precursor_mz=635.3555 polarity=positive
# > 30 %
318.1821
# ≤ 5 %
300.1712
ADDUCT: [2M+H]+
FORMULA: C17H23N3O3
PRECURSOR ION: C34H47N6O6+
RDBE: 8
SMILES: CCc1cccnc1C(=O)NC1CCC(=O)NC1C1CCCO1
NAME: rac-3-ethyl-N-[(2R,3R)-6-oxo-2-(oxolan-2-yl)piperidin-3-yl]pyridine-2-carboxamide
INSTRUMENT: Bruker timsTOF Pro 2
COLLISION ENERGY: 20 eV
CCS: 266.8
